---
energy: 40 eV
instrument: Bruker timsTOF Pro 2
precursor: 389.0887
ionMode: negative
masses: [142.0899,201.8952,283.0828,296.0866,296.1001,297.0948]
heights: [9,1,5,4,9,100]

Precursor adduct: [M-H]-
Formula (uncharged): C18H16F2N4O2S
Give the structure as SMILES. O=S1(=O)CCCN1c1ccc(CNc2ncnc3ccc(F)cc23)cc1F
